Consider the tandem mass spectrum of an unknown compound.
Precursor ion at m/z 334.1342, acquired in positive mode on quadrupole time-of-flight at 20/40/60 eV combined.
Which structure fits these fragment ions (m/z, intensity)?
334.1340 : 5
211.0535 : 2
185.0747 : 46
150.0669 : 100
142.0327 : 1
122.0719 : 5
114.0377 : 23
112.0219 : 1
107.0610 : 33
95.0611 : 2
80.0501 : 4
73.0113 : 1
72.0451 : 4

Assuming [M+H]+, what neutral mass results? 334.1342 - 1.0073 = 333.1269 Da.
Taking C15H19N5O2S from the 56 candidates at 10 ppm (+2.9 ppm error, RDBE 9).
Peak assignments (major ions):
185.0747 C8H13N2OS+, loss of C7H7N3O
150.0669 C7H8N3O+, loss of C8H12N2OS
122.0719 C6H8N3+, loss of C9H12N2O2S
114.0377 C5H8NS+, loss of C10H12N4O2
107.0610 C6H7N2+, loss of C9H13N3O2S
Bond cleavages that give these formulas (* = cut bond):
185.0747 *N1CCOC(c2nc(C)cs2)C1
150.0669 *C(=O)NCc1ccnc(C)n1
122.0719 *NCc1ccnc(C)n1
114.0377 *C(*)c1nc(C)cs1
So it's Cc1csc(C2CN(C(=O)NCc3ccnc(C)n3)CCO2)n1, which fits C15H19N5O2S.
Without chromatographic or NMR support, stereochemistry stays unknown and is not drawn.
